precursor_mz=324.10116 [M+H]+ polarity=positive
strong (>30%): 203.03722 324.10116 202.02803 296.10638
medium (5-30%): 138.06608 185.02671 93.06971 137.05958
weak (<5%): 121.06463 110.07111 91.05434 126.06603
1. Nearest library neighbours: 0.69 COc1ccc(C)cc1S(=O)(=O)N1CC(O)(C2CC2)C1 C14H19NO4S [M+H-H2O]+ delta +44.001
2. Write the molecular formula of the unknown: C14H17N3O4S
3. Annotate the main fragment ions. 296.10638 C13H18N3O3S+; 202.02803 C6H8N3O3S+; 185.02671 C8H9O3S+; 138.06608 C6H8N3O+; 93.06971 C7H9+
4. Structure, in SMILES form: COc1ccc(C)cc1S(=O)(=O)N1CCC(c2ncon2)C1
5. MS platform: Orbitrap ID-X
6. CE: NCE 20
